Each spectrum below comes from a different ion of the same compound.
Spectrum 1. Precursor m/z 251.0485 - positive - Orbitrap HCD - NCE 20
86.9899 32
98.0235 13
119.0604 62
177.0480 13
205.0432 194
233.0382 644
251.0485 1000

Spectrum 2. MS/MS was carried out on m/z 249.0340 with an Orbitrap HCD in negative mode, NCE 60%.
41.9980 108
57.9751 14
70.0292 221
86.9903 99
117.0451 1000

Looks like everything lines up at 250.0412 from 251.0485 as [M+H]+, 250.0413 from 249.0340 as [M-H]- neutral.
formula	C11H10N2O3S
fragments	from the [M-H]- precursor, 117.0451 C7H5N2-, 86.9903 C3H3OS-, 41.9980 CNO-
smiles	O=C(O)CC1SC(Nc2ccccc2)=NC1=O
